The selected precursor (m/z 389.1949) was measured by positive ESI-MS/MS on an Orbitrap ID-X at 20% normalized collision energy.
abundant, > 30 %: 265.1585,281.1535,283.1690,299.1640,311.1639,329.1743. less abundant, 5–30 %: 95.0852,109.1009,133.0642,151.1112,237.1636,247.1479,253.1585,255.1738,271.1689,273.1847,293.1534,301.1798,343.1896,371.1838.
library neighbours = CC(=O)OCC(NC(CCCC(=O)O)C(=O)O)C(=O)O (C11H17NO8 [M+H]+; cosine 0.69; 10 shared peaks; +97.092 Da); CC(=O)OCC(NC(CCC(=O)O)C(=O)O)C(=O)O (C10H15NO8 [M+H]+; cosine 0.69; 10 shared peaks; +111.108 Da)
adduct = [M+H-H2O]+
neutral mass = 406.1992
formula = C22H30O7
class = Lipids and lipid-like molecules / Prenol lipids
np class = Terpenoids; Diterpenoids; Kaurane and Phyllocladane diterpenoids
smiles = C1(C)(C)CCC(OC(C)=O)C23COC(O)(C(O)C12)C12C(=O)C(=C)C(CCC31)C2O
name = Lasiokaurin
main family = Lamiaceae
